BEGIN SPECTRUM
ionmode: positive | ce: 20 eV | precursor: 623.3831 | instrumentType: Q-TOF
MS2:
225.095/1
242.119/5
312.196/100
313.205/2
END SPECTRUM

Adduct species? [2M+H]+. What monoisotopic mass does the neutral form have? 311.1885. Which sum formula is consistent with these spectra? C20H25NO2. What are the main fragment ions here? 312.196 C20H26NO2+; 242.119 C15H16NO2+. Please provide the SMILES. CCC(C)(C)NC(=O)CCOc1ccccc1-c1ccccc1.
